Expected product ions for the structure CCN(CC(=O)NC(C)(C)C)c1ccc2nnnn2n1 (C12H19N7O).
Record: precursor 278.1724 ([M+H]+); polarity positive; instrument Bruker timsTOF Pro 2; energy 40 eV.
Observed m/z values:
66.0342	9 C4H4N+
68.0499	9 C4H6N+
79.0292	56 C4H3N2+
81.0451	46 C4H5N2+
93.0452	100
94.0655	23 C6H8N+
96.0809	12 C6H10N+
107.0608	23 C6H7N2+
109.0768	13 C6H9N2+
121.0390	11
121.0510	13
121.0763	18 C7H9N2+
139.0873	12 C7H11N2O+
149.0583	11 C5H5N6+
222.1102	41 C8H12N7O+
278.1722	12 C12H20N7O+
Ion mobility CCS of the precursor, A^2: 170.8
